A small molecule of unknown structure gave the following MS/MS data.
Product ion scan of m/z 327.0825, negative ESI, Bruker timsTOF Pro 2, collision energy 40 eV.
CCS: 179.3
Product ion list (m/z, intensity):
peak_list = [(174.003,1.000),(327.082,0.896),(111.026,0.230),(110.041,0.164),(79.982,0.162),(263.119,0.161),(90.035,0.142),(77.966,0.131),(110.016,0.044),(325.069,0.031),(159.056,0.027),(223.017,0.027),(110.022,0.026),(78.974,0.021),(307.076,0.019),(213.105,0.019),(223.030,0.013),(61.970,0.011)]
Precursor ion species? [M-H]-. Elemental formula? C14H17FN2O4S. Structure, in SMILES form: C1CCN(C(=O)c2cc(S(N)(=O)=O)ccc2F)C12CCOC2.
